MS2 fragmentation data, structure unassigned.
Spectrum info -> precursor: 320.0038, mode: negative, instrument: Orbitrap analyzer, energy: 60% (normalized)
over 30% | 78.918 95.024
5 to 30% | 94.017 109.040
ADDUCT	[M-H]-
NEUTRAL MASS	321.0113
FRAGMENTS	109.040 C5H5N2O-; 95.024 C4H3N2O-; 94.017 C4H2N2O-; 78.918 Br-
DIAGNOSTIC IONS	78.918 = bromide
FORMULA	C13H12BrN3O2
GROUPS	amide; methoxy; benzene ring; pyrimidine; aryl bromide
NAME	N-[(3-BROMOPHENYL)METHYL]-2-METHOXYPYRIMIDINE-5-CARBOXAMIDE
SMILES	COc1ncc(C(=O)NCc2cccc(Br)c2)cn1
